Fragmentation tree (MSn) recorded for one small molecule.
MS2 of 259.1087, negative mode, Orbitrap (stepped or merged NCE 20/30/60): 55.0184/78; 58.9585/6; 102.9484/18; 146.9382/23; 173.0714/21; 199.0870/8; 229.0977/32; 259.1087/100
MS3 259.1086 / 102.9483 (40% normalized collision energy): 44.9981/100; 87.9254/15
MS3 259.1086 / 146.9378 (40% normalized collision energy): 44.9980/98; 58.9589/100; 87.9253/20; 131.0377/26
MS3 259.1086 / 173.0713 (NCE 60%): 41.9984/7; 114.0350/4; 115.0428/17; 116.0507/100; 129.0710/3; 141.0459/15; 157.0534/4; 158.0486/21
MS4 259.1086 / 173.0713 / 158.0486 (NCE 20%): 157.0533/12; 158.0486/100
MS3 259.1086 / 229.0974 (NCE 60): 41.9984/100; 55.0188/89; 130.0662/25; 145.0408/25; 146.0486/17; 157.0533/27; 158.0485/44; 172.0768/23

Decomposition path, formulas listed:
C14H15N2O3-, minus C4H6O2 gives C10H9N2O-, minus CH3 gives C9H6N2O-
C14H15N2O3-, minus CH2O gives C13H13N2O2-
- The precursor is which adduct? [M-H]-
- Formula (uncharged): C14H16N2O3
- Structure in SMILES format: O=C1c2cccc(NC(=O)C3(C)COC3)c2CN1C
- Identify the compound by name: 3-methyl-N-(2-methyl-1-oxo-2,3-dihydro-1H-isoindol-4-yl)oxetane-3-carboxamide
